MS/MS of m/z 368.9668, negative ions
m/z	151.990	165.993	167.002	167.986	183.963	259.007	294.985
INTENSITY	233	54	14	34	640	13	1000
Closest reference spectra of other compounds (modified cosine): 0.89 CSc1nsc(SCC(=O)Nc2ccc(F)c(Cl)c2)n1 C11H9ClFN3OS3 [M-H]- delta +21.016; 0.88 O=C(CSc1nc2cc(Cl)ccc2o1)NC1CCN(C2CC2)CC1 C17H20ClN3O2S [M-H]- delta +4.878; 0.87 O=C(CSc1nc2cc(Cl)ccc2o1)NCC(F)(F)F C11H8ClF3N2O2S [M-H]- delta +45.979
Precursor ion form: [M-H]-
Possible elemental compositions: C11H7ClF4N4S2 (+1.1 ppm), C15H9Cl2FN2O2S (-1.4 ppm), C7H7ClF4N4O5S (-5.7 ppm); 157 CHNOPSFCl formulas within 10 ppm
Anyone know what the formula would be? C15H9Cl2FN2O2S
Label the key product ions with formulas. 183.963 C7H3ClNOS-; 151.990 C7H3ClNO-
Rings/DBs: 11
Functional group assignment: amide, thioether, benzene ring, aryl fluoride, aryl chloride
Give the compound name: 2-[(5-chloro-1,3-benzoxazol-2-yl)sulfanyl]-N-(2-chloro-4-fluorophenyl)acetamide
Putative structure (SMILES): O=C(CSc1nc2cc(Cl)ccc2o1)Nc1ccc(F)cc1Cl
MS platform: Bruker timsTOF Pro 2
Energy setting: stepped 20/40/60 eV
CCS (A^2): 183.5
